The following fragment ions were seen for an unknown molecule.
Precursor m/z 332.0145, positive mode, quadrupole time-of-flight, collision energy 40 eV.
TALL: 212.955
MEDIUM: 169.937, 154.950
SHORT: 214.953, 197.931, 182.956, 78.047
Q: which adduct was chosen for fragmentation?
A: [M+H]+
Q: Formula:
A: C12H14BrNO5
Q: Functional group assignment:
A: carboxylic acid, amide, methoxy, benzene ring, aryl bromide
Q: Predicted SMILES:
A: COc1cc(Br)ccc1C(=O)NCC(OC)C(=O)O
